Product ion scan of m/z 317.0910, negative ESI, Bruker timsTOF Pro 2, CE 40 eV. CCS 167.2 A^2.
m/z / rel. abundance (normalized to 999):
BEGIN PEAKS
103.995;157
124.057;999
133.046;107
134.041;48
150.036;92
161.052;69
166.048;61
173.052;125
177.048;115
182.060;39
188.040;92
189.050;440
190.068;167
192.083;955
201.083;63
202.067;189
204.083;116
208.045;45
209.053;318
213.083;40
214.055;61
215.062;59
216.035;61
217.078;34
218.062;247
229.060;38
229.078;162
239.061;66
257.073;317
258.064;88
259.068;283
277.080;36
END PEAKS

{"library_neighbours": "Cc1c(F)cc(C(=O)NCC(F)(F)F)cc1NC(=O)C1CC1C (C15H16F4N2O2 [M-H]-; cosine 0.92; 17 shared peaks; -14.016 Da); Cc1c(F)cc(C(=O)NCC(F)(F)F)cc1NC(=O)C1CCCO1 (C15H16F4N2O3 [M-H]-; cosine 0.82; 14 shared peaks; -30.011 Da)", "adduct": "[M-H]-", "candidate_formulas": "C15H10N8O (+1.6 ppm), C14H14F4N2O2 (-2.7 ppm), C8H20Cl2N6O3 (+2.8 ppm), C10H10F4N8 (+5.7 ppm), C13H19ClF4O2 (-8.5 ppm); 69 CHNOPSFCl formulas within 10 ppm", "formula": "C14H14F4N2O2", "precursor_ion": "C14H13F4N2O2-", "fragments": "209.053 C10H7F2N2O-, 192.083 C11H11FNO-, 124.057 C7H7FN-", "smiles": "c1(F)cc(C(=O)NCC(F)(F)F)cc(NC(=O)C2CC2)c1C"}
